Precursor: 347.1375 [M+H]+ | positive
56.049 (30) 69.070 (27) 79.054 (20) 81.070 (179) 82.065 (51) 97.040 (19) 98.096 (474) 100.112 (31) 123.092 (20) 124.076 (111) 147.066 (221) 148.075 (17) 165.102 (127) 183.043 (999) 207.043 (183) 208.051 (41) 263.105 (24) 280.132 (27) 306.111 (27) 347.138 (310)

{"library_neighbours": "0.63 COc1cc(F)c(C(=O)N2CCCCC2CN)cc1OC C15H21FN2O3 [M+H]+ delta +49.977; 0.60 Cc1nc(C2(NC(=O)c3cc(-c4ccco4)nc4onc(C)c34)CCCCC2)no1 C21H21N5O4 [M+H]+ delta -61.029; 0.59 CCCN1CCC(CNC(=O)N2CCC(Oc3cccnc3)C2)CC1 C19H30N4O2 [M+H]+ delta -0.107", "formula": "C16H19ClN6O", "precursor_ion": "C16H20ClN6O+", "fragments": "207.043 C9H8ClN4+, 183.043 C7H8ClN4+, 165.102 C9H13N2O+, 147.066 C7H7N4+, 124.076 C7H10NO+, 98.096 C6H12N+, 82.065 C5H8N+, 81.070 C6H9+", "smiles": "CC1CCN(C(=O)CC#N)CC1N(C)c1nc(Cl)nc2[nH]ccc12", "instrument": "Orbitrap ID-X", "collision_energy": "NCE 45%"}
